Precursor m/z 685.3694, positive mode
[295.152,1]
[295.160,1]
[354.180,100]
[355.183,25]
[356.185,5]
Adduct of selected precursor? [2M+Na]+
What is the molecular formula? C18H25N3O3
Instrument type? Bruker timsTOF Pro 2
Which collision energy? 20 eV
Collision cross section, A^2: 264.6
